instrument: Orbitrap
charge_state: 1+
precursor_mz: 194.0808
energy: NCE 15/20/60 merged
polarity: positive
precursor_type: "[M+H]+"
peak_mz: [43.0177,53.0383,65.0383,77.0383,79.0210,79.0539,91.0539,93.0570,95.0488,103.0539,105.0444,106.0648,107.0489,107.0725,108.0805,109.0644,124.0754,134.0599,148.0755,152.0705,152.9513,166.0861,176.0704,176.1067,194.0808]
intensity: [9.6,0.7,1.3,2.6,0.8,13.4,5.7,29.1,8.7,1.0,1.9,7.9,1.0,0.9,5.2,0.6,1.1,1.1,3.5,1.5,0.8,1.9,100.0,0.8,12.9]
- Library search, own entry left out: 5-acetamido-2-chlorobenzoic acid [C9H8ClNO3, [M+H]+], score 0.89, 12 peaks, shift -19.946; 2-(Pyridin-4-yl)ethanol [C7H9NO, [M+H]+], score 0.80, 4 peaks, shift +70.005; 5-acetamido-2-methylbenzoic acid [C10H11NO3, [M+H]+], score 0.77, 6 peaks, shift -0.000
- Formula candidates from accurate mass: C8H13F2NS (-0.8 ppm), C10H11NO3 (-1.9 ppm), C5H12ClN5O (+2.5 ppm)
- What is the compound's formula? C10H11NO3
- Assign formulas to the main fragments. 176.0704 C10H10NO2+, 95.0488 C6H7O+, 93.0570 C6H7N+, 79.0539 C6H7+, 43.0177 C2H3O+
- Molecular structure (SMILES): CC(=O)Nc1cc(C(=O)O)ccc1C
- Molecule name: 3-acetamido-4-methylbenzoic acid
